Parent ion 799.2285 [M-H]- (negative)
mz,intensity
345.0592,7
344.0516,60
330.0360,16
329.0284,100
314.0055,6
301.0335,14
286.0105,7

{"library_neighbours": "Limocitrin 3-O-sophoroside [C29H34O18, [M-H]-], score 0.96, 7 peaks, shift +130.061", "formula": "C35H44O21", "fragments": "345.0592 C17H13O8-, 344.0516 C17H12O8-, 330.0360 C16H10O8-, 329.0284 C16H9O8-, 301.0335 C15H9O7-", "smiles": "COc1cc(-c2oc3cc(O)c(OC)c(O)c3c(=O)c2OC2OC(COC3OC(C)C(O)C(O)C3O)C(O)C(O)C2OC2OC(C)C(O)C(O)C2O)ccc1O", "instrument": "Orbitrap ID-X", "collision_energy": "NCE 45%"}
